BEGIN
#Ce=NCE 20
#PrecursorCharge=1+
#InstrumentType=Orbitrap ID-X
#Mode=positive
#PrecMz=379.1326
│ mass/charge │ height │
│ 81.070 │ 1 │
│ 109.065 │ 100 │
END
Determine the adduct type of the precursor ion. [M+H]+. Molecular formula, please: C18H22N2O5S. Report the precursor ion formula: C18H23N2O5S+. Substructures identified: carboxylic acid, amide, sulfonamide, benzene ring, piperazine. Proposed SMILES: CC1=C(C(=O)N2CCN(S(=O)(=O)c3ccc(C(=O)O)cc3)CC2)CCC1.
